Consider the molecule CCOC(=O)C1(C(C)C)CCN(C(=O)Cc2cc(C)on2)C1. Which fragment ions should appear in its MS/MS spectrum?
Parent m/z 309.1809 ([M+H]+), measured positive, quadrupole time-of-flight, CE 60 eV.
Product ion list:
112.1131,100%
96.0456,69%
83.0869,53%
70.0664,16%
96.0816,12%
124.0402,12%
82.0665,7%
95.0866,6%
69.0586,4%
109.0890,3%
68.0506,3%
97.0898,3%
149.0715,2%
114.0564,2%
Ion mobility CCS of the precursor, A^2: 173.9
